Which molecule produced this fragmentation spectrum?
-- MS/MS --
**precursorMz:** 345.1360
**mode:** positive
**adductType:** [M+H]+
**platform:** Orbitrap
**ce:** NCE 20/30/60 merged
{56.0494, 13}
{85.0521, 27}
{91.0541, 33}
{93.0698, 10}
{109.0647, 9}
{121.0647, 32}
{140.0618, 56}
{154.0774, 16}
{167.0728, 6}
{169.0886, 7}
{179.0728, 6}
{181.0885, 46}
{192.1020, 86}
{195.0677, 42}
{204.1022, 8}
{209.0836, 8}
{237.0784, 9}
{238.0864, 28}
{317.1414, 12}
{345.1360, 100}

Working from [M+H]+: M = 345.1360 - 1.0073 = 344.1287 Da.
Accurate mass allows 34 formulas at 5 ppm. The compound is C17H17FN4O3 (+0.7 ppm, 11 rings plus double bonds).
Identify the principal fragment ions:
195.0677 C8H8FN4O+, loss of C9H10O2
192.1020 C11H14NO2+, loss of C6H4FN3O
181.0885 C8H10FN4+, loss of C9H8O3
140.0618 C6H7FN3+, loss of C11H11NO3
91.0541 C7H7+, loss of C10H11FN4O3
Fragment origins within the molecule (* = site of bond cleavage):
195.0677 *N1CCN(c2ncc(F)cn2)C(=O)C1
140.0618 *CCN(*)c1ncc(F)cn1
91.0541 *c1ccccc1C
Answer: C17H17FN4O3, Cc1ccccc1OCC(=O)N1CCN(c2ncc(F)cn2)C(=O)C1
